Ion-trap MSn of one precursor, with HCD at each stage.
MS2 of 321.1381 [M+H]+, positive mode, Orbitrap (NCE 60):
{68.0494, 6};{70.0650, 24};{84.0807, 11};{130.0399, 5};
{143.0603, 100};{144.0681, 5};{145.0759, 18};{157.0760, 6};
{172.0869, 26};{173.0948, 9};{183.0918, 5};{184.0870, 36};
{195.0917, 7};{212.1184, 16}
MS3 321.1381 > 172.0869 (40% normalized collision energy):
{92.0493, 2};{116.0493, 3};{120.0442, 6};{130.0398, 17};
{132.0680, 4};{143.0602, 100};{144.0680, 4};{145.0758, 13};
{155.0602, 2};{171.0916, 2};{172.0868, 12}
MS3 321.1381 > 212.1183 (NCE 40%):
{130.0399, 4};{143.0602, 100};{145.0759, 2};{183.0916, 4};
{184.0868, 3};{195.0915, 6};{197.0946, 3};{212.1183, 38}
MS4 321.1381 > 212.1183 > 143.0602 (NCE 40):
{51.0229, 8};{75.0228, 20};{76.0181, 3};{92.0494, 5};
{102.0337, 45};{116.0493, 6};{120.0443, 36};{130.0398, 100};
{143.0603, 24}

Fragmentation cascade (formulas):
C15H21N4O2S+ -(C5H11NO2S)-> C10H10N3+
C15H21N4O2S+ -(C2H7NO2S)-> C13H14N3+ -(C4H7N)-> C9H7N2+
Q: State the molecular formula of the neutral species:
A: C15H20N4O2S
Q: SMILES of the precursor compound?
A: Cc1nc2ccccc2nc1N1CCC(N(C)S(C)(=O)=O)C1
